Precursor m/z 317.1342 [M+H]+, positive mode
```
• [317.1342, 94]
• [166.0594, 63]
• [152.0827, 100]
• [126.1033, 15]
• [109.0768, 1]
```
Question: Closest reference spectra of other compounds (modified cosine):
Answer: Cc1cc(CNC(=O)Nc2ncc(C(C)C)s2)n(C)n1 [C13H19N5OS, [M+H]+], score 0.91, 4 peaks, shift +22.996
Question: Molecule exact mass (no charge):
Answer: 316.1259
Question: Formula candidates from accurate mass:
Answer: C12H15F3N6O (+3.1 ppm), C10H21FN2O8 (-4.0 ppm), C11H26Cl2N4S (+4.4 ppm), C9H19F3N6OS (-7.6 ppm), C12H21N4O4P (-9.9 ppm); 52 CHNOPSFCl formulas within 10 ppm
Question: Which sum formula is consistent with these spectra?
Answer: C12H15F3N6O
Question: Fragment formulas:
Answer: 166.0594 C5H7F3N3+, 152.0827 C7H10N3O+, 126.1033 C6H12N3+
Question: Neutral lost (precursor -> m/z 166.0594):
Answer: C7H9N3O
Question: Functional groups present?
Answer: urea, pyrazole, trifluoromethyl
Question: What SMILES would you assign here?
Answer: Cc1nn(C)c(C)c1NC(=O)Nc1ccn(CC(F)(F)F)n1
Question: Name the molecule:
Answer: 1-[1-(2,2,2-trifluoroethyl)-1H-pyrazol-3-yl]-3-(1,3,5-trimethyl-1H-pyrazol-4-yl)urea
Question: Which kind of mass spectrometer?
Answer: Bruker timsTOF Pro 2
Question: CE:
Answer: 20 eV
